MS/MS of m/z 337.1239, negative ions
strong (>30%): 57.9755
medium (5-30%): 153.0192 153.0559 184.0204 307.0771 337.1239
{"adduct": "[M-H]-", "neutral_mass": "338.1300", "formula": "C16H22N2O4S", "fragments": "307.0771 C14H15N2O4S-, 153.0559 C8H9O3-, 57.9755 CNS-", "smiles": "COc1cc(C(=O)NC(=S)N2CCCCC2)cc(OC)c1OC", "instrument": "Orbitrap ID-X", "collision_energy": "45% (normalized)"}
